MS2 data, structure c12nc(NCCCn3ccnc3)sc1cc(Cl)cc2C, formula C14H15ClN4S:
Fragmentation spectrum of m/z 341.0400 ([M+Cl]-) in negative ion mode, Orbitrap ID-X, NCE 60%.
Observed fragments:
m/z 67.0295;1.00 = C3H3N2-, 92.0499;0.10 = C6H6N-, 195.9858;0.28, 196.9934;0.15
